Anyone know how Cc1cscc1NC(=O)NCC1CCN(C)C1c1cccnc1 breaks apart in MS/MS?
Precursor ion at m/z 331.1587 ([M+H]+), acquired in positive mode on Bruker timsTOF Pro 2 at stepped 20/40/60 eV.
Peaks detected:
MAJOR (> 30 %) | 218.130 [C12H16N3O+]
MODERATE (5–30 %) | 80.050 [C5H6N+]	96.082 [C6H10N+]	114.038 [C5H8NS+]	117.058 [C8H7N+]	118.066 [C8H8N+]	120.081 [C8H10N+]	130.066 [C9H8N+]	132.081 [C9H10N+]	144.081 [C10H10N+]	161.071 [C9H9N2O+]	163.124 [C10H15N2+]	175.088 [C10H11N2O+]	175.124 [C11H15N2+]	192.150 [C11H18N3+]	331.160 [C17H23N4OS+]
MINOR (≤ 5 %) | 81.058 [C5H7N+]	140.017 [C6H6NOS+]	161.108 [C10H13N2+]	173.108 [C11H13N2+]
